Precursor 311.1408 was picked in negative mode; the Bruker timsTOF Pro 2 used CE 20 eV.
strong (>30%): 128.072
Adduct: [M-H]-
Formula: C18H20N2O3
Fragments: 128.072 C6H10NO2-
Smiles: C1CN(C(=O)NCc2ccc3ccccc3c2)CC1(C)C(=O)O
